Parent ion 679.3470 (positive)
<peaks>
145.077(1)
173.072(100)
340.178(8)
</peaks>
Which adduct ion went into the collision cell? [2M+H]+. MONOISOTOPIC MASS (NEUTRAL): 339.1695. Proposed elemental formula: C18H21N5O2. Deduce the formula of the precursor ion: C36H43N10O4+. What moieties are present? amide; benzene ring; piperidine; imidazole. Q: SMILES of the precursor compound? Cc1noc(C2CCN(C(=O)c3ccc4c(c3)nc(C)n4C)CC2)n1. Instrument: Bruker timsTOF Pro 2. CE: 60 eV. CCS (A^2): 264.0.
